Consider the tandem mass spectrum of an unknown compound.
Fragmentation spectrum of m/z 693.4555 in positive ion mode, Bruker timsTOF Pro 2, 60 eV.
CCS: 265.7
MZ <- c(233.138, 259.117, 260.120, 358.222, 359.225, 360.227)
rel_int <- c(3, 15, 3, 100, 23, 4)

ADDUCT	[2M+Na]+
FORMULA	C17H29N5O2
NAME	3-[(cyclohexylcarbamoyl)amino]-N-ethyl-N-[(1-methyl-1H-pyrazol-4-yl)methyl]propanamide
SMILES	CCN(Cc1cnn(C)c1)C(=O)CCNC(=O)NC1CCCCC1
